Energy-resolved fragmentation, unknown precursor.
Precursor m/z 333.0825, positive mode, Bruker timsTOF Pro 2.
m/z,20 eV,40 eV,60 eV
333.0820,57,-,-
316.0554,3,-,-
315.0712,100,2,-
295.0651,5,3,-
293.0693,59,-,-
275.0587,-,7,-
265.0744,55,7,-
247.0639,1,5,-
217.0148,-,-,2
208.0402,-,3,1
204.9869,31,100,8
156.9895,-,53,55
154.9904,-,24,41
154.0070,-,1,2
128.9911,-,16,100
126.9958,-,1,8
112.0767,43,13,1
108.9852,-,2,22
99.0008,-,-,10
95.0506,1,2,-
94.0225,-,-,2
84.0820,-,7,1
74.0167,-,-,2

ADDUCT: [M+H]+
FRAGMENTS: 315.0712 C14H14ClF2N2O2+; 293.0693 C14H14ClN2O3+; 204.9869 C8H4ClF2O2+; 112.0767 C6H10NO+
FORMULA: C14H15ClF2N2O3
NAME: 5-chloro-2-(difluoromethoxy)-N-{[(2R)-6-oxopiperidin-2-yl]methyl}benzamide
SMILES: O=C1CCCC(CNC(=O)c2cc(Cl)ccc2OC(F)F)N1
